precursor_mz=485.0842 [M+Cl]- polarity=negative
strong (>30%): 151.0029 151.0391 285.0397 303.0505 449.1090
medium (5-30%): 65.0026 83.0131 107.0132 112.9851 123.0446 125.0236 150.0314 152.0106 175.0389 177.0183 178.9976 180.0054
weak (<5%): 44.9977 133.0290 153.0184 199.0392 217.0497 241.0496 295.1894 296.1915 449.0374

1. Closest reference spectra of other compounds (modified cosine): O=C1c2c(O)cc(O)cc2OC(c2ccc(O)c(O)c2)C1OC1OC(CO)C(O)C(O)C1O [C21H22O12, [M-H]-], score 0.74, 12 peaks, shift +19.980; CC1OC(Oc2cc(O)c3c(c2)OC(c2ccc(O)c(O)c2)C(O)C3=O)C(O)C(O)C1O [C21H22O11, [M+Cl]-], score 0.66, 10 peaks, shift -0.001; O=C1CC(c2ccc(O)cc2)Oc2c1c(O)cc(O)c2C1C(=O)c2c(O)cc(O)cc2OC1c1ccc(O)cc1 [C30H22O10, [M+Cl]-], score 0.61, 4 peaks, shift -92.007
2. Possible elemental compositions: C26H24ClO3P (-0.8 ppm), C22H24Cl2F4O (+1.7 ppm), C21H22O11 (-3.1 ppm), C16H26Cl2F6O3 (-3.4 ppm); 164 CHNOPSFCl formulas within 5 ppm
3. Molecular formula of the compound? C21H22O11
4. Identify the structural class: Flavonoid glycosides
5. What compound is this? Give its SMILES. CC1OC(OC2C(=O)c3c(O)cc(O)cc3OC2c2ccc(O)c(O)c2)C(O)C(O)C1O
6. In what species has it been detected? Smilax glabra, Vitis vinifera, Hypericum perforatum and 19 more
7. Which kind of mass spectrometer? Orbitrap ID-X
8. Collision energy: merged NCE 15/20/60
